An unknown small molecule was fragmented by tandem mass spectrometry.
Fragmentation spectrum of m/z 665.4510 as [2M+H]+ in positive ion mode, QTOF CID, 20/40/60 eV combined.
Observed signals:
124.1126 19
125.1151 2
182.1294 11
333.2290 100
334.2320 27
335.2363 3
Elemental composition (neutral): C18H28N4O2
Identify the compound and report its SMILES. Cc1nc(CC2CCCN(C(=O)C3CC4CCCCC4N3)C2)no1
